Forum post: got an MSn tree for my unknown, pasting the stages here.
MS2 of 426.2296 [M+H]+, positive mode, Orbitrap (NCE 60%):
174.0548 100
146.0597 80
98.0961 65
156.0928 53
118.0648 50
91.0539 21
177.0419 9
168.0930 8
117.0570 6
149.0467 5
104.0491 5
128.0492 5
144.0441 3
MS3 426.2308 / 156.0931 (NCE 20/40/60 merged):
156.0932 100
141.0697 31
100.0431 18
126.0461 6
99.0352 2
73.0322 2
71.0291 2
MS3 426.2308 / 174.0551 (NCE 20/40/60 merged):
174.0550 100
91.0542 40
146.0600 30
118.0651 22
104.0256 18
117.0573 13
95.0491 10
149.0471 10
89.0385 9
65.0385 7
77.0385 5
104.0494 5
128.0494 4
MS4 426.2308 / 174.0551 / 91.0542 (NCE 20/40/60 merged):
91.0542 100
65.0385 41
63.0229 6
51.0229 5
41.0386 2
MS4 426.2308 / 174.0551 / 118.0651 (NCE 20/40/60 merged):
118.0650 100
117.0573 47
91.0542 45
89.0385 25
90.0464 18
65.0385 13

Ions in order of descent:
C23H29FN5O2+, minus C16H18N2O2 gives C7H11FN3+
C23H29FN5O2+, minus C13H21FN4 gives C10H8NO2+, minus C2O2 gives C8H8N+
- What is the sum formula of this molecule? C23H28FN5O2
- Structure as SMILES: CCc1ncnc(N(C)CC2CCN(C(=O)c3[nH]c4ccccc4c3OC)CC2)c1F
